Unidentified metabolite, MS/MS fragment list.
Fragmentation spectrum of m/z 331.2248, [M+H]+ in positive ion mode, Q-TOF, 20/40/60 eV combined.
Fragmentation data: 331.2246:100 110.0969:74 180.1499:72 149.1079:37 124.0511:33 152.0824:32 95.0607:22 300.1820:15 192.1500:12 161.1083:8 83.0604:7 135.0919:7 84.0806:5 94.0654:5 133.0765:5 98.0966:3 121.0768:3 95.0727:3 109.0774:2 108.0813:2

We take [M+H]+, so the intact neutral weighs 331.2248 - 1.0073 = 330.2175 Da.
10 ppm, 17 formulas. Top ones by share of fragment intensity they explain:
C14H27FN6O2 -1.3 ppm, 96%
C17H26N6O +2.2 ppm, 100%
C15H31N4O2P -2.8 ppm, 96%
C16H30N2O5 +6.2 ppm, 73%
C14H30N6OS -8.0 ppm, 92%
Highest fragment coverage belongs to C17H26N6O, which deviates by +2.2 ppm and has RDBE 8.
Peak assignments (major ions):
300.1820 C16H22N5O+, loss of methylamine (CH5N)
192.1500 C11H18N3+, loss of C6H9N3O
180.1499 C10H18N3+, loss of C7H9N3O
161.1083 C10H13N2+, loss of C7H14N4O
152.0824 C7H10N3O+, loss of C10H17N3
149.1079 C9H13N2+, loss of C8H14N4O
124.0511 C5H6N3O+, loss of C12H21N3
110.0969 C7H12N+, loss of C10H15N5O
95.0607 C5H7N2+, loss of C12H20N4O
Substructure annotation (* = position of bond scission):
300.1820 *CCCC(CNc1cc(OCC)ncn1)C(*)c1ccnn1C
192.1500 *CC1CCCN(C)C1c1ccnn1C
180.1499 *C1CCCN(C)C1c1ccnn1C
152.0824 *CNc1cc(OCC)ncn1
Formula C17H26N6O - structure CCOc1cc(NCC2CCCN(C)C2c2ccnn2C)ncn1.
